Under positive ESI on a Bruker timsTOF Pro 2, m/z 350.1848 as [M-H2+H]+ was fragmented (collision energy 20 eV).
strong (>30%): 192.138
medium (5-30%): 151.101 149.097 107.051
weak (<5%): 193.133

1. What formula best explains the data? C21H25N3O2
2. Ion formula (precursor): C21H24N3O2+
3. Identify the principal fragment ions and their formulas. 192.138 C12H18NO+; 149.097 C10H13O+; 107.051 C7H7O+
4. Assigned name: methyl({[3-(4-methylphenyl)-1,2,4-oxadiazol-5-yl]methyl}){[3-(propan-2-yloxy)phenyl]methyl}amine
5. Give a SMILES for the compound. Cc1ccc(-c2noc(CN(C)Cc3cccc(OC(C)C)c3)n2)cc1
